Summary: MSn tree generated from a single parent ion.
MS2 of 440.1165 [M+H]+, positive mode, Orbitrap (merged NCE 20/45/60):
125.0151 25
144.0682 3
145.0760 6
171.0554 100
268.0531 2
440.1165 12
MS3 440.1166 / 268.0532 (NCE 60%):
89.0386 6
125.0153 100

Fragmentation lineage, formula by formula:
C26H19ClN3O2+, minus C10H8N2O gives C16H11ClNO+
Neutral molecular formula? C26H18ClN3O2
Suggested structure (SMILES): O=C(Nc1ccc2ncccc2c1)C(=O)c1cn(Cc2ccc(Cl)cc2)c2ccccc12
Known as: Entasobulin
